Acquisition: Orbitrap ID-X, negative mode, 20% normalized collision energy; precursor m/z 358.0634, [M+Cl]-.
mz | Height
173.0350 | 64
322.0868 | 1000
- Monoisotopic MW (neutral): 323.0940
- Formula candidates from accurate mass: C14H17N3O4S (+0.1 ppm), C14H23ClFNS2 (-1.4 ppm), C10H20ClF2NO6 (-2.2 ppm); 35 CHNOPSFCl formulas within 5 ppm
- Identify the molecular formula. C14H17N3O4S
- SMILES: CS(=O)(=O)C1CCN(C(=O)Cn2c(=O)[nH]c3ccccc32)C1
